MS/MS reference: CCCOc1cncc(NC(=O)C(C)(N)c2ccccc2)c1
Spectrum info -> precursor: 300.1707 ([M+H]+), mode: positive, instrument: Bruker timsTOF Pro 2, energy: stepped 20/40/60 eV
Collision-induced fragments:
77.0392:6 <C6H5+>, 103.0547:38 <C8H7+>, 111.0558:22 <C5H7N2O+>, 112.0399:10, 120.0813:5 <C8H10N+>, 156.0810:5
198.0793:5, 213.1028:47 <C13H13N2O+>, 241.0978:34 <C14H13N2O2+>, 255.1498:20 <C16H19N2O+>, 283.1449:100 <C17H19N2O2+>, 300.1716:16 <C17H22N3O2+>
CCS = 181.9
